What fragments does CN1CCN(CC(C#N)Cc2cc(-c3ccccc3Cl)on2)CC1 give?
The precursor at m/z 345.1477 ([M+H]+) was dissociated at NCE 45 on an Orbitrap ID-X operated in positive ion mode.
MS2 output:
113.1070 (999, C6H13N2+), 70.0649 (799, C4H8N+), 182.0837 (71, C12H10N2+), 245.0476 (68, C13H10ClN2O+), 98.0836 (59, C5H10N2+), 101.1071 (38, C5H13N2+), 58.0649 (35, C3H8N+), 138.9943 (29), 164.0260 (25, C9H7ClN+), 345.1473 (21, C18H22ClN4O+)
